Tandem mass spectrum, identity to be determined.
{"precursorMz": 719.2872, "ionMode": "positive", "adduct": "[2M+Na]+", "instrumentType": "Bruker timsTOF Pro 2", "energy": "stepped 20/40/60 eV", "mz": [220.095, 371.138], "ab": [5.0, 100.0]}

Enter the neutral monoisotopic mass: 348.1485. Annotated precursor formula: C36H42F2N4NaO8+. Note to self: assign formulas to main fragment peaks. 371.138 C18H21FN2NaO4+. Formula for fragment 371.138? C18H21FN2NaO4+. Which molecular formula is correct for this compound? C18H21FN2O4. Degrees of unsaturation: 9. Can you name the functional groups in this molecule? methoxy; urea; benzene ring; morpholine; furan; aryl fluoride. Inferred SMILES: COCc1ccc(C2COCCN2C(=O)Nc2cccc(C)c2F)o1.
